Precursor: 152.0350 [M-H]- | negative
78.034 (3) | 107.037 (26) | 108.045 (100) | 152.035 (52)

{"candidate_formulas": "C5H9F2NS (-0.7 ppm), C7H7NO3 (-2.1 ppm)", "formula": "C7H7NO3", "class": "Benzene and substituted derivatives / Benzoic acids and derivatives", "smiles": "Nc1ccc(O)c(C(=O)O)c1", "name": "5-Aminosalicylic acid", "instrument": "Orbitrap ID-X", "collision_energy": "merged NCE 20/30/60"}
